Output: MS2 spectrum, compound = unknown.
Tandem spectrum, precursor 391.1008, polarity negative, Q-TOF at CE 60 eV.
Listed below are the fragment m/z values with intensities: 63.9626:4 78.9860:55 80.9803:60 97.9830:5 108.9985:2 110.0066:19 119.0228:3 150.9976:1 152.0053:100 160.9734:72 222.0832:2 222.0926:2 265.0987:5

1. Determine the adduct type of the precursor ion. [M+HCOO]-
2. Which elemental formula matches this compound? C14H22N2O4S2
3. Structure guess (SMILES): COCC1(CNC(=O)NCc2ccc(S(C)(=O)=O)s2)CCC1
4. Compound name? 1-[(5-methanesulfonylthiophen-2-yl)methyl]-3-{[1-(methoxymethyl)cyclobutyl]methyl}urea
